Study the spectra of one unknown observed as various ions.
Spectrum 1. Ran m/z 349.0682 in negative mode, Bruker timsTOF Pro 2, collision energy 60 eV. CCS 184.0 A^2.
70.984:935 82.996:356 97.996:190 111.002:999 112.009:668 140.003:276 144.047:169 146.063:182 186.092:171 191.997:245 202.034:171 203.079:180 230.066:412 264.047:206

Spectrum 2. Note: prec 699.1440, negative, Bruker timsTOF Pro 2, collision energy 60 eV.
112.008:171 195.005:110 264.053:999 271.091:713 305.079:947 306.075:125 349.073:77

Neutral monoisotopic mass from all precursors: 350.0755 from 349.0682 as [M-H]-; 350.0756 from 699.1440 as [2M-H]-.
Q: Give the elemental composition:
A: C16H18N2O3S2
Q: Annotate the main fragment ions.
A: from the [M-H]- precursor, 203.079 C12H13NS-, 202.034 C11H8NOS-, 140.003 C5H4N2OS-, 111.002 C4H3N2S-, 82.996 C4H3S-
Q: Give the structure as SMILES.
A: O=C(O)c1csc(CNC(=O)C2(c3cccs3)CCCCC2)n1
